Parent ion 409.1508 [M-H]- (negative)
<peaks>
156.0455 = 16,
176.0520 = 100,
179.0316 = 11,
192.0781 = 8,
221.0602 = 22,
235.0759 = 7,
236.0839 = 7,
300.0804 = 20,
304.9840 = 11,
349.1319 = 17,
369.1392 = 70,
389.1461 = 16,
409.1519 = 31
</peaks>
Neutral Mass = 410.1566
Formula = C19H21F3N4O3
Precursor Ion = C19H20F3N4O3-
Fragments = 389.1461 C19H19F2N4O3-, 369.1392 C19H18FN4O3-, 349.1319 C19H17N4O3-, 176.0520 C10H7FNO-
Groups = amide, benzene ring, morpholine, pyrazole, trifluoromethyl
Smiles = O=C(Nc1ccn(CC(=O)N2CCOCC2)n1)c1ccccc1CCC(F)(F)F
Instrument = Orbitrap ID-X
Collision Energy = 30% (normalized)
